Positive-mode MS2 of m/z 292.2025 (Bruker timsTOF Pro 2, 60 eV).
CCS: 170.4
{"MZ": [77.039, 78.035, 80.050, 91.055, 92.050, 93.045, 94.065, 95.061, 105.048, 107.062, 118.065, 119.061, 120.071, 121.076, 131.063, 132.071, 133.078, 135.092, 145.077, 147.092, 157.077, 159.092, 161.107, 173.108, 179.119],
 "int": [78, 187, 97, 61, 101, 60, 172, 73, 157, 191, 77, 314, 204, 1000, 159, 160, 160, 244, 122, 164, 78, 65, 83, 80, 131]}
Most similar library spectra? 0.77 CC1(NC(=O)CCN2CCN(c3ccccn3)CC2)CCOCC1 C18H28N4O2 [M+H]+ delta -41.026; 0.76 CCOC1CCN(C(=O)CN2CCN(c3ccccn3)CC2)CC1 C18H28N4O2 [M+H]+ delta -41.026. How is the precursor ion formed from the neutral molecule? [M+H]+. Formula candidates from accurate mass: C16H25N3O2 (+1.9 ppm), C13H26FN3O3 (-2.0 ppm), C14H30NO3P (-3.8 ppm), C9H22FN9O (+7.2 ppm), C13H29N3O2S (-9.7 ppm); 8 CHNOPSFCl formulas within 10 ppm. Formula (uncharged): C16H25N3O2. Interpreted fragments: 135.092 C8H11N2+, 121.076 C7H9N2+, 119.061 C7H7N2+, 107.062 C6H7N2+, 78.035 C5H4N+. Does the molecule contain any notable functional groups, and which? amide; pyridine. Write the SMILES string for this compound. CCCOC1CCCN(c2ccnc(C(=O)NC)c2)CC1. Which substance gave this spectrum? N-methyl-4-(4-propoxyazepan-1-yl)pyridine-2-carboxamide.
